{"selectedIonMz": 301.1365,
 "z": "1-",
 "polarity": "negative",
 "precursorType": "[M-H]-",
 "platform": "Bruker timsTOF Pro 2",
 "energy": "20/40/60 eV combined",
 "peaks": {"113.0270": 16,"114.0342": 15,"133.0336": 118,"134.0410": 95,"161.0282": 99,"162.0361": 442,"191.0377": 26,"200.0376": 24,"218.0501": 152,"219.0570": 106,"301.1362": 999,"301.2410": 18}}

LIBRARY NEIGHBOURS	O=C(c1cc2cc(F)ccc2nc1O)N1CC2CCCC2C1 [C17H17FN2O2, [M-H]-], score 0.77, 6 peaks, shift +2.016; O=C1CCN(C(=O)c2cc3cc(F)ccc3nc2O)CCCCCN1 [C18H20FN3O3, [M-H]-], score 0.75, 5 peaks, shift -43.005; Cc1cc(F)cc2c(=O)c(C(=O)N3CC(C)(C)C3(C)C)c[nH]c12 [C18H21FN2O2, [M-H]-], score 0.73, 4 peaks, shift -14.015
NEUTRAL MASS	302.1431
FORMULA	C17H19FN2O2
PRECURSOR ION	C17H18FN2O2-
SMILES	CN(C(=O)c1cc2cc(F)ccc2nc1O)C1(C)CCCC1
